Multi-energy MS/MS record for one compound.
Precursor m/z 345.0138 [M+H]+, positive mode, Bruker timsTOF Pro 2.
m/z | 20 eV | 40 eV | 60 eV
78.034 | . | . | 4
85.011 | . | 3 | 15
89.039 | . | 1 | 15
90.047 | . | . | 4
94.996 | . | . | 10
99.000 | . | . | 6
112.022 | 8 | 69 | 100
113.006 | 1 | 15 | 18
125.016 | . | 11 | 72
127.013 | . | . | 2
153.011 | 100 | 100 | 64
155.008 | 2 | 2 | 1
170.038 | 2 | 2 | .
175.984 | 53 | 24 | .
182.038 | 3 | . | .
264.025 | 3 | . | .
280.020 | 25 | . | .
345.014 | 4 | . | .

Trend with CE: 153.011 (C8H6ClO+) dominant early, 112.022 (C5H6NS+) dominant late.
Candidate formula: C13H13ClN2O3S2. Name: 2-chloro-4-methyl-N-[(5-sulfamoylthiophen-2-yl)methyl]benzamide. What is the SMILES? Cc1ccc(C(=O)NCc2ccc(S(N)(=O)=O)s2)c(Cl)c1.
